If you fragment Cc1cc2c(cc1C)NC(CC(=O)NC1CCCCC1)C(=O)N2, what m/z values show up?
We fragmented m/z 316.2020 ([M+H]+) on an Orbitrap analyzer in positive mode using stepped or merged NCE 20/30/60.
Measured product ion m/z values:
43.018 <2>; 55.054 <4>; 60.044 <21>; 83.085 <6>; 100.112 <19>; 142.122 <49>; 147.091 <18>; 175.086 <100>; 217.097 <7>; 250.155 <3>; 316.202 <16>
